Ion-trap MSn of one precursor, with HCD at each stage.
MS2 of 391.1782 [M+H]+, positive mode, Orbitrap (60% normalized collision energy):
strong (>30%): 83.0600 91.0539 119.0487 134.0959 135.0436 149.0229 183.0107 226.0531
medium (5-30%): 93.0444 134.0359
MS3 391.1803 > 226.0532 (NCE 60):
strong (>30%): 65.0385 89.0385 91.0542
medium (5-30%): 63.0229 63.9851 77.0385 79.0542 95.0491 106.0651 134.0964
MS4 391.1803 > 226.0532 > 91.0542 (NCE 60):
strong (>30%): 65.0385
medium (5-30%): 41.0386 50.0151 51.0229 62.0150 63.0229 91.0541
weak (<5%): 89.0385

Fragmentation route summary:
C19H27N4O3S+ -(C9H15N3)-> C10H12NO3S+ -(C3H5NO3S)-> C7H7+
Molecular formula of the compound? C19H26N4O3S. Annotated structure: CCNS(=O)(=O)c1ccc(C)c(C(=O)N2CCCCC2c2ccnn2C)c1.
